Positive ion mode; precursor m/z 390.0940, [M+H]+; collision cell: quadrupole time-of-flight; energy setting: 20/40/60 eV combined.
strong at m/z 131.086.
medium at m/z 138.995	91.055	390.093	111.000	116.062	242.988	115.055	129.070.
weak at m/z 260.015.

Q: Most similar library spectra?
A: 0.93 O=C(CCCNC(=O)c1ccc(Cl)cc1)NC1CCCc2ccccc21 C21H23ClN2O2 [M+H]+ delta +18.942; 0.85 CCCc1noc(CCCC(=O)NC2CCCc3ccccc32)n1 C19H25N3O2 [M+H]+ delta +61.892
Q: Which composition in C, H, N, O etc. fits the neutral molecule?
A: C20H20ClNO3S
Q: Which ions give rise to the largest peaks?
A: 242.988 C10H8ClO3S+; 131.086 C10H11+; 116.062 C9H8+; 111.000 C6H4Cl+; 91.055 C7H7+
Q: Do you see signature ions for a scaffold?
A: 91.055 = benzyl/tropylium
Q: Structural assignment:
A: O=C(NCC1CCc2ccccc21)C1(S(=O)(=O)c2ccc(Cl)cc2)CC1
